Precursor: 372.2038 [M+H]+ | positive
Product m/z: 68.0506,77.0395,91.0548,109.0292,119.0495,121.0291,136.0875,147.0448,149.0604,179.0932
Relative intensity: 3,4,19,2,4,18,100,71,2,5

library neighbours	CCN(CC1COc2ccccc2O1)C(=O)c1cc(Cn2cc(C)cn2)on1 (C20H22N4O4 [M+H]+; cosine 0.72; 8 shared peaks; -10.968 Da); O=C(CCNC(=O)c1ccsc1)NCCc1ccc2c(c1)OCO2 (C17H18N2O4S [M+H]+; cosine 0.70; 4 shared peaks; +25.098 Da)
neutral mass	371.1957
formula	C19H25N5O3
fragments	147.0448 C9H7O2+; 136.0875 C7H10N3+; 91.0548 C7H7+
smiles	CCN(CC1COc2ccccc2O1)C(=O)NC1CCCn2nc(C)nc21
instrument	Bruker timsTOF Pro 2
collision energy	60 eV
ccs	181.0
